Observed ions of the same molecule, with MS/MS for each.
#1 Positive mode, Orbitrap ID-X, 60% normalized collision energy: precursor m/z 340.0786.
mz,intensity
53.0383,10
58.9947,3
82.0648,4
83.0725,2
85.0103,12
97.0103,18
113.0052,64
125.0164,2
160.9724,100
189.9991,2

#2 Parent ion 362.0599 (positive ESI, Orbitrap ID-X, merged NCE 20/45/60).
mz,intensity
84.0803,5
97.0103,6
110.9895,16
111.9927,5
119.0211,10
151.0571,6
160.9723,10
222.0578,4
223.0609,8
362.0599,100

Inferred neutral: 339.0713 from 340.0786 as [M+H]+, 339.0707 from 362.0599 as [M+Na]+
Which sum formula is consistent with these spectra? C14H17N3O3S2
Assigned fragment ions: from the [M+Na]+ precursor, 160.9723 C5H5O2S2+, 119.0211 C4H4N2NaO+, 97.0103 C5H5S+, 84.0803 C5H10N+
Q: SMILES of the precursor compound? Cc1ccc(S(=O)(=O)N2CCCC(Oc3ncccn3)C2)s1
